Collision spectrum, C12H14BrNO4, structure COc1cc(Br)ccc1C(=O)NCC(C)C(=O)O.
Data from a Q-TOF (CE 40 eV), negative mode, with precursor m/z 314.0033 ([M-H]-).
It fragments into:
strong (>30%): 78.9188 [Br-] 213.9499 [C7H5BrNO2-]
medium (5-30%): 170.9462 [C6H4BrO-] 227.9656 [C8H7BrNO2-] 195.9384 [C7H3BrNO-] 313.9998 [C12H13BrNO4-]
CCS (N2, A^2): 164.9
